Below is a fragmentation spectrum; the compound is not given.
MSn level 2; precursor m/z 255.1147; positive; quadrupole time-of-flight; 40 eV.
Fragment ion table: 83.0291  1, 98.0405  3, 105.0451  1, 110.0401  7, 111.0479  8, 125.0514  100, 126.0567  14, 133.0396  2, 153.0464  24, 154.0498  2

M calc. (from [M+H]+): 255.1147 - 1.0073 = 254.1074 Da
Mass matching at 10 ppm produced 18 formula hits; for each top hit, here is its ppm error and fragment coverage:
C13H19O3P +1.0 ppm, 79%
C12H15FN2O3 +3.0 ppm, 100%
C12H18N2O2S -5.8 ppm, 82%
C10H12F2N6 -6.8 ppm, 84%
C12H15FN2O3 is favoured by the fragmentation data (+3.0 ppm; RDBE 6).
Formulas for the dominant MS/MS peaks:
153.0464 C7H6FN2O+, loss of C5H10O2
125.0514 C6H6FN2+, loss of C6H10O3
111.0479 C6H6FN+, loss of C6H10NO3
110.0401 C6H5FN+, loss of C6H11NO3
Substructure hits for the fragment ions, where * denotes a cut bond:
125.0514 *Nc1ccc(N*)c(F)c1
The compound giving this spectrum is methyl N-[2-fluoro-4-(2-methylpropanamido)phenyl]carbamate, C12H15FN2O3, SMILES COC(=O)Nc1ccc(NC(=O)C(C)C)cc1F.
